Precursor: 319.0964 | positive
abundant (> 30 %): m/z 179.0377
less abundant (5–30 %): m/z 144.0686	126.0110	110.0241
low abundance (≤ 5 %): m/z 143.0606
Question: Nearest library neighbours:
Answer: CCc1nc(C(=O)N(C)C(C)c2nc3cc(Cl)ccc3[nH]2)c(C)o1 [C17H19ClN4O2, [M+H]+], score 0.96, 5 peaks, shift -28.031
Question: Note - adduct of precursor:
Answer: [M+H]+
Question: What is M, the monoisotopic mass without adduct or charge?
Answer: 318.0884
Question: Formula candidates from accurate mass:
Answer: C11H16FN4O4P (-0.6 ppm), C7H17Cl2FN8O (+1.5 ppm), C15H15ClN4O2 (+2.4 ppm), C12H15FN2O7 (+8.8 ppm); 75 CHNOPSFCl formulas within 10 ppm
Question: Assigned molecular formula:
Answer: C15H15ClN4O2
Question: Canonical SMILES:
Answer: Cc1nc(C(=O)N(C)C(C)c2nc3cc(Cl)ccc3[nH]2)co1
Question: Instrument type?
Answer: Bruker timsTOF Pro 2
Question: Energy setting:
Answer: 40 eV
Question: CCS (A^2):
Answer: 177.2
